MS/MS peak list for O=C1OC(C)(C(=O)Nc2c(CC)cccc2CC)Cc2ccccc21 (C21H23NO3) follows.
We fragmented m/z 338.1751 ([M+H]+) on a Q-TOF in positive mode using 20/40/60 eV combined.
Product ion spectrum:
M/Z  Intensity  Ion
91.0545  9.6  C7H7+
103.0545  2.8  C8H7+
105.0702  9.6  C8H9+
115.0546  24.5  C9H7+
117.0704  14.1  C9H9+
119.0735  6.9  C8H9N+
120.0811  10.5  C8H10N+
133.0652  4.7  C9H9O+
143.0497  12.4  C10H7O+
143.0734  4.4  C10H9N+
145.0654  100.0  C10H9O+
148.1125  8.3  C10H14N+
150.1283  4.8  C10H16N+
158.0970  19.7  C11H12N+
161.0605  6.7  C10H9O2+
176.1076  14.3  C11H14NO+
189.0552  4.8  C11H9O3+
320.1648  13.3  C21H22NO2+
338.1754  22.4  C21H24NO3+
